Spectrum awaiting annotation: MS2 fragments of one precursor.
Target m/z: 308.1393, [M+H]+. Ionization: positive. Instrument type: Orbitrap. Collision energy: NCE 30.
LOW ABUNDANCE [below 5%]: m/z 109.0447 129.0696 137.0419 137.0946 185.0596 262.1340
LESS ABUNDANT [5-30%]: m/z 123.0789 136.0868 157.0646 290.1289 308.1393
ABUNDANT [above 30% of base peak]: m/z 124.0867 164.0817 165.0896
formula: C18H17N3O2
groups: amide; benzene ring; pyrimidine
name: N-(4,6-dimethyl-2-pyrimidinyl)-2-(2-naphthyloxy)acetamide
smiles: Cc1cc(C)nc(NC(=O)COc2ccc3ccccc3c2)n1
